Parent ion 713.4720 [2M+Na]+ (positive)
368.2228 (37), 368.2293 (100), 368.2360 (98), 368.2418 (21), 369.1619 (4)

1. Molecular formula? C20H31N3O2
2. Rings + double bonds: 7
3. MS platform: Bruker timsTOF Pro 2
4. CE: 20 eV
5. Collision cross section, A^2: 284.7
